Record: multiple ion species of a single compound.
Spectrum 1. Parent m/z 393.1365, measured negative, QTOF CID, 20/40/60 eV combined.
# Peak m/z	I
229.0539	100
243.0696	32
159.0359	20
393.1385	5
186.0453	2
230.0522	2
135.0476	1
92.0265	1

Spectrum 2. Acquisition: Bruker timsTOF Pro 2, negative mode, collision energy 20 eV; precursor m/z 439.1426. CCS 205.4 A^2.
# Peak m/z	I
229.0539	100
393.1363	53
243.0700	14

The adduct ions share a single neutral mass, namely 394.1438 from 393.1365 as [M-H]-, 394.1444 from 439.1426 as [M+HCOO]-.
formula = C21H19FN4O3
fragments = from the [M-H]- precursor, 243.0696 C12H8FN4O-; 229.0539 C11H6FN4O-
smiles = O=c1c2cnn(-c3ccc(F)cc3)c2ncn1CC(O)COCc1ccccc1
